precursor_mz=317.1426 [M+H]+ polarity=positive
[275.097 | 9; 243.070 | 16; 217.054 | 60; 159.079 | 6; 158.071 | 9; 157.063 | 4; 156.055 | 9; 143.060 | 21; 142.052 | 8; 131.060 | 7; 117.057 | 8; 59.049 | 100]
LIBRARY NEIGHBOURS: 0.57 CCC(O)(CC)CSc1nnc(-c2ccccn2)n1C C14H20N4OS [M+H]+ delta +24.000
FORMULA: C16H20N4OS
PRECURSOR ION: C16H21N4OS+
FRAGMENTS: 243.070 C12H11N4S+; 217.054 C10H9N4S+; 59.049 C3H7O+
SMILES: COCCn1c(SC(C)C)nnc1-c1c[nH]c2ccccc12
INSTRUMENT: Orbitrap ID-X
COLLISION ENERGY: NCE 60%
